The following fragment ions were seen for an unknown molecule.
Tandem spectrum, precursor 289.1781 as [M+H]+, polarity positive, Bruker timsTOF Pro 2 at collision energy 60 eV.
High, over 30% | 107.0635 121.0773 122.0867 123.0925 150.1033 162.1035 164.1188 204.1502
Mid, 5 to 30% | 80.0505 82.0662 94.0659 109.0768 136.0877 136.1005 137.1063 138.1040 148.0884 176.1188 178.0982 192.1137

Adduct [M+H]+ -> M = 289.1781 - 1.0073 = 288.1708 Da
For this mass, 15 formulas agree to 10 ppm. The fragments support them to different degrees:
C11H21FN6O2 -0.6 ppm, 76%
C12H25N4O2P -2.4 ppm, 62%
C14H20N6O +3.3 ppm, 80%
C18H24O3 -6.0 ppm, 54%
C11H24N6OS -8.4 ppm, 62%
Formula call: C14H20N6O | +3.3 ppm | RDBE 8
Fragment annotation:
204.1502 C12H18N3+, loss of C2H3N3O
176.1188 C10H14N3+, loss of C4H7N3O
164.1188 C9H14N3+, loss of C5H7N3O
162.1035 C9H12N3+, loss of C5H9N3O
150.1033 C8H12N3+, loss of C6H9N3O
148.0884 C8H10N3+, loss of C6H11N3O
123.0925 C7H11N2+, loss of C7H10N4O
122.0867 C7H10N2+, loss of C7H11N4O
121.0773 C7H9N2+, loss of C7H12N4O
The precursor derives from 3-[(1H-1,2,3-triazol-1-yl)methyl]-1-(2,5,6-trimethylpyrimidin-4-yl)pyrrolidin-3-ol (C14H20N6O), SMILES c1(C)c(C)nc(C)nc1N1CCC(O)(Cn2ccnn2)C1.
